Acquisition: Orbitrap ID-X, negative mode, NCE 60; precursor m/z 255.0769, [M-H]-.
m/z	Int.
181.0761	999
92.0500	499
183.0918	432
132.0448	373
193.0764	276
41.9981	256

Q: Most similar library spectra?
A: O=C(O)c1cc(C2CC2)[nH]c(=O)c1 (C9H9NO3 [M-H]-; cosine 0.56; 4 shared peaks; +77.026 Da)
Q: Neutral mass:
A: 256.0848
Q: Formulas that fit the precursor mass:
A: C14H12N2O3 (-2.4 ppm), C9H21ClN2S2 (+2.8 ppm), C14H15ClF2 (+4.5 ppm); 11 CHNOPSFCl formulas within 5 ppm
Q: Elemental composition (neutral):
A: C14H12N2O3
Q: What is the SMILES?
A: c1ccc(C(=O)O)c(NC(=O)c2ccncc2)c1C
